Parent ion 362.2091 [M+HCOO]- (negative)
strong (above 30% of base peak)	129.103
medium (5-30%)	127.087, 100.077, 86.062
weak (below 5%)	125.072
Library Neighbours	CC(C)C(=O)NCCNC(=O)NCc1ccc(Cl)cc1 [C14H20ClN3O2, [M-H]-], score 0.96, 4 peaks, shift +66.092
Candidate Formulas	C18H27N3O2 (+1.8 ppm), C8H25F2N9O2 (+3.1 ppm), C15H31N3O2S (-8.8 ppm); 12 CHNOPSFCl formulas within 10 ppm
Formula	C18H27N3O2
Fragments	129.103 C6H13N2O-, 127.087 C6H11N2O-, 100.077 C5H10NO-, 86.062 C4H8NO-
Groups	amide, urea, benzene ring
Smiles	c1ccccc1C(NC(=O)NCCNC(=O)C(C)C)C1CCC1
Instrument	Bruker timsTOF Pro 2
Collision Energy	60 eV
Ccs	193.8
